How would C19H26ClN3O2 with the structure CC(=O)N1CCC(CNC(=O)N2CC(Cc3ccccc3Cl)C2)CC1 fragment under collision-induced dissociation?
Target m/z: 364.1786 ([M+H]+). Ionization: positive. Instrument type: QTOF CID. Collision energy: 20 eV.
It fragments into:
125.0159:13[C7H6Cl+] 139.1231:7[C8H15N2+] 140.1076:2[C8H14NO+] 141.1035:3[C7H13N2O+] 157.1338:5[C8H17N2O+] 165.0467:6[C10H10Cl+] 182.0737:73[C10H13ClN+] 183.1134:90[C9H15N2O2+] 364.1793:100[C19H27ClN3O2+]
